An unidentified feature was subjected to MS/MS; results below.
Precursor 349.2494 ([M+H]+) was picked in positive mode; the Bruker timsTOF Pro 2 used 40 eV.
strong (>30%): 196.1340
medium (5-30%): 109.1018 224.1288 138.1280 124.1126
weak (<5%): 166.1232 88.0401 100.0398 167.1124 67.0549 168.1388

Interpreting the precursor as [M+H]+ gives M = 349.2494 - 1.0073, i.e. 348.2421 Da.
10 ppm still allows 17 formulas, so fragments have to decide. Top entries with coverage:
C20H32N2O3 +2.4 ppm, 97%
C18H34F2N2S +3.0 ppm, 19%
C14H33N6O2P +5.3 ppm, 92%
C13H29FN8O2 +6.8 ppm, 92%
The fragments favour C20H32N2O3 (+2.4 ppm; RDBE 6).
Can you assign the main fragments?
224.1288 C12H18NO3+, loss of C8H15N
196.1340 C11H18NO2+, loss of C9H15NO
166.1232 C10H16NO+, loss of C10H17NO2
138.1280 C9H16N+, loss of C11H17NO3
124.1126 C8H14N+, loss of C12H19NO3
109.1018 C8H13+, loss of C12H20N2O3
Thus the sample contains 1-(octahydro-1H-indol-1-yl)-2-[2-(octahydro-1H-indol-1-yl)-2-oxoethoxy]ethan-1-one (C20H32N2O3), drawn as C12CCCCC1N(C(=O)COCC(=O)N1CCC3CCCCC31)CC2.
